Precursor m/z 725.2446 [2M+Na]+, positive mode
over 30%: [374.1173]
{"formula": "C21H18FNO3", "instrument": "Bruker timsTOF Pro 2", "collision_energy": "40 eV", "ccs": "258.0"}
